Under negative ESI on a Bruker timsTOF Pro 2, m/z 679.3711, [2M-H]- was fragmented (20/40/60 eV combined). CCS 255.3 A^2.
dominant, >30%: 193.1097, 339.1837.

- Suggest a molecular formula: C19H24N4O2
- What's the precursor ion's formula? C38H47N8O4-
- Structure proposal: Cc1ccc(CCC(=O)N2CCCC(c3cc(C(N)=O)[nH]n3)C2)cc1
